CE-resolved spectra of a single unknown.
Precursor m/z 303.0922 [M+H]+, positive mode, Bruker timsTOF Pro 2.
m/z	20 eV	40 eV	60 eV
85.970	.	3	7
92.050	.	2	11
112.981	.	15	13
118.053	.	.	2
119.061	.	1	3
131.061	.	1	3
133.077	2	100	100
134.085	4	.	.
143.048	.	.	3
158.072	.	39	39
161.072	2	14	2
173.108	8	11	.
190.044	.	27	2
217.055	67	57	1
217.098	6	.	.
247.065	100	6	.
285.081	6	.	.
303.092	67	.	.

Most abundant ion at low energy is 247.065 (C11H11N4OS+); at high energy it is 133.077 (C8H9N2+).
What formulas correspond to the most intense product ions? 247.065 C11H11N4OS+; 217.055 C10H9N4S+; 190.044 C9H8N3S+; 173.108 C11H13N2+; 161.072 C9H9N2O+; 133.077 C8H9N2+; 112.981 C3HN2OS+; 92.050 C6H6N+
What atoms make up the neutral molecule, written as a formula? C14H14N4O2S
Any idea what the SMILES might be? CC1CN(C(=O)c2cnsn2)c2ccccc2N(C)C1=O
Substance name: 1,3-dimethyl-5-(1,2,5-thiadiazole-3-carbonyl)-2,3,4,5-tetrahydro-1H-1,5-benzodiazepin-2-one
